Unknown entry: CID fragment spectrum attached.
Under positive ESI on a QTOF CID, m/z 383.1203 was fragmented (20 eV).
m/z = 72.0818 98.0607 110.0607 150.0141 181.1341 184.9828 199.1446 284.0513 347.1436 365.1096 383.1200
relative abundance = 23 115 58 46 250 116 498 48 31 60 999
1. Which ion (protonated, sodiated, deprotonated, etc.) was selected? [M+H]+
2. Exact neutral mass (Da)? 382.1118
3. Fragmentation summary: 365.1096 C18H22ClN2O2S+; 347.1436 C18H23N2O3S+; 284.0513 C13H15ClNO2S+; 199.1446 C10H19N2O2+; 184.9828 C8H6ClOS+; 181.1341 C10H17N2O+; 110.0607 C6H8NO+; 98.0607 C5H8NO+
4. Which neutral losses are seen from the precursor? H2O (water) to 365.1096, ClH (hydrogen chloride) to 347.1436
5. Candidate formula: C18H23ClN2O3S
6. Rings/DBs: 8
7. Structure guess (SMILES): O=C(C1CC1c1ccc(Cl)s1)N1CCCC(O)(C(=O)N2CCCC2)C1
